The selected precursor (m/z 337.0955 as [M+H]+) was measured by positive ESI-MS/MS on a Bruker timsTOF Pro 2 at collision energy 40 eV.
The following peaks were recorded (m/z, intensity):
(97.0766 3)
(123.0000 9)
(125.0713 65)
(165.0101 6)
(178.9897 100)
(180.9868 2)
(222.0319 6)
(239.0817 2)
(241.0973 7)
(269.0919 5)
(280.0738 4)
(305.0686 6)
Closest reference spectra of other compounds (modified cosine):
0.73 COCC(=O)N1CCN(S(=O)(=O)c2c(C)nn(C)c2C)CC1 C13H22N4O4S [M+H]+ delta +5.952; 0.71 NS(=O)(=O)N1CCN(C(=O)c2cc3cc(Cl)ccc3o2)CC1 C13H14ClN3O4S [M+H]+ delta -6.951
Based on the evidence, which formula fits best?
C16H17ClN2O4
What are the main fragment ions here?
305.0686 C15H14ClN2O3+; 280.0738 C14H15ClNO3+; 269.0919 C15H13N2O3+; 241.0973 C14H13N2O2+; 222.0319 C11H9ClNO2+; 178.9897 C9H4ClO2+; 125.0713 C6H9N2O+; 123.0000 C7H4Cl+
Which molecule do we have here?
4-(3-chloro-1-benzofuran-2-carbonyl)-1-(2-methoxyethyl)piperazin-2-one
Assigned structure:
c12ccccc1c(Cl)c(C(=O)N1CCN(CCOC)C(=O)C1)o2
